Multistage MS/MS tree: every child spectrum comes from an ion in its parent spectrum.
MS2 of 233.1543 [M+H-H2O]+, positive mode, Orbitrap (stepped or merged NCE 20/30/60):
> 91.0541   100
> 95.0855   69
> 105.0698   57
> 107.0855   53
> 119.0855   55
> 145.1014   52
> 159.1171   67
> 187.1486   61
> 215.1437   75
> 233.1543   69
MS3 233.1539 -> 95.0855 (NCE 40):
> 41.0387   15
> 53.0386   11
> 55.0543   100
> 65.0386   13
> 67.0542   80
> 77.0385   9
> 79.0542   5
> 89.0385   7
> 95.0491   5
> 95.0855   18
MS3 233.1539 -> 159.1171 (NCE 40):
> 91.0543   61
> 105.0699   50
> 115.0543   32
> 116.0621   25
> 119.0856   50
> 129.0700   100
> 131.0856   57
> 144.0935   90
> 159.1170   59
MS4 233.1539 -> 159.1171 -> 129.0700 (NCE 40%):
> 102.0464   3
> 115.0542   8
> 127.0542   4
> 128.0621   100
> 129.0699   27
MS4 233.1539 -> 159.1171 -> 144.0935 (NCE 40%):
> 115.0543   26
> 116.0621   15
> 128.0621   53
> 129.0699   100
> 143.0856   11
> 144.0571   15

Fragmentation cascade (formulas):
C15H21O2+ -(C8H10O2)-> C7H11+
C15H21O2+ -(C3H6O2)-> C12H15+ -(C2H6)-> C10H9+
C15H21O2+ -(C3H6O2)-> C12H15+ -(CH3)-> C11H12+
Q: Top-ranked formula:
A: C15H22O3
Q: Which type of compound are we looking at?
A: Prenol lipids / Terpene lactones
Q: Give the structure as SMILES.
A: C=CC(C)(O)CCC=C(C)C1CC=C(C)C(=O)O1
